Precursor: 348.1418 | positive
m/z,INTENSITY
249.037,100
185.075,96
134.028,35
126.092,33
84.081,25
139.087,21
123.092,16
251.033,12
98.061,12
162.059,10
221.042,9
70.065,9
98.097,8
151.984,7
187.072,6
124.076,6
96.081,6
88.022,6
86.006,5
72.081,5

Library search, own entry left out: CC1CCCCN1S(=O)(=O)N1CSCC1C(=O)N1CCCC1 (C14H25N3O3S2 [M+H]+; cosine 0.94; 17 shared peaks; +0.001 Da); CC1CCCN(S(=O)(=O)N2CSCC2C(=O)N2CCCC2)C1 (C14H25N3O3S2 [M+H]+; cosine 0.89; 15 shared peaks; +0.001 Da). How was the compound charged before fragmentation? [M+H]+. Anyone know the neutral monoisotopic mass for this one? 347.1337. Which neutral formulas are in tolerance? C14H25N3O3S2 (+2.3 ppm), C9H23F2N7OS2 (-8.2 ppm), C11H27ClN3O5P (-9.1 ppm); 66 CHNOPSFCl formulas within 10 ppm. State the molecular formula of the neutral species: C14H25N3O3S2. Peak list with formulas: 249.037 C8H13N2O3S2+, 185.075 C8H13N2OS+, 134.028 C4H8NO2S+, 126.092 C7H12NO+, 84.081 C5H10N+. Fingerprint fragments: 70.065 = pyrrolinium (proline/pyrrolidine immonium). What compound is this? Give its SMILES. O=C(C1CSCN1S(=O)(=O)N1CCCCCC1)N1CCCC1. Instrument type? Bruker timsTOF Pro 2. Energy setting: 40 eV. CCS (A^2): 174.4.
